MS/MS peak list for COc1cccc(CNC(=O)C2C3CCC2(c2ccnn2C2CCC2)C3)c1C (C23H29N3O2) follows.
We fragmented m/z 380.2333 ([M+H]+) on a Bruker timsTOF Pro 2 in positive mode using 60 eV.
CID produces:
147.0910 (10, C9H11N2+), 145.0763 (6, C9H9N2+), 135.0808 (23, C9H11O+), 133.0765 (64, C8H9N2+), 132.0701 (9, C8H8N2+), 131.0611 (6, C8H7N2+), 118.0530 (4), 117.0633 (5), 105.0701 (100, C8H9+), 103.0547 (22, C8H7+), 91.0550 (6, C7H7+), 81.0450 (8, C4H5N2+), 79.0547 (23, C6H7+), 77.0392 (21, C6H5+)
